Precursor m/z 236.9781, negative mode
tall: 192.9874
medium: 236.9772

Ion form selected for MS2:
[M-H]-
Formula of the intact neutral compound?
C11H7ClO2S
Write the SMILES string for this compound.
O=C(O)c1ccc(-c2ccc(Cl)cc2)s1
Name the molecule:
5-(4-Chlorophenyl)thiophene-2-carboxylic acid
Instrument:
Orbitrap ID-X
CE:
15% (normalized)
